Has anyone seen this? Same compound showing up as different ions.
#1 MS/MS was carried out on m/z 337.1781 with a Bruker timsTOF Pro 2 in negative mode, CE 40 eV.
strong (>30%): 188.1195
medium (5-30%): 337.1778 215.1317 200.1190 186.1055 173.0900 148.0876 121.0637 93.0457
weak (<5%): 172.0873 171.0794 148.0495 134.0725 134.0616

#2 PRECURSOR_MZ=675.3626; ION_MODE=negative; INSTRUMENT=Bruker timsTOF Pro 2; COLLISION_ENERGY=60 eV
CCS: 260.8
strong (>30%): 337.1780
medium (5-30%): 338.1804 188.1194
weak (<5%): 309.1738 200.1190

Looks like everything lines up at 338.1854 from 337.1781 as [M-H]-; 338.1849 from 675.3626 as [2M-H]- neutral.
Give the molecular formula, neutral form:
C18H22N6O
Main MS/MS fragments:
from the [2M-H]- precursor, 337.1780 C18H21N6O-; 188.1194 C11H14N3-
Putative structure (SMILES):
Cc1cc(C(=O)N2CC(c3nc(C4CC4)n[nH]3)C(C3CC3)C2)cnn1
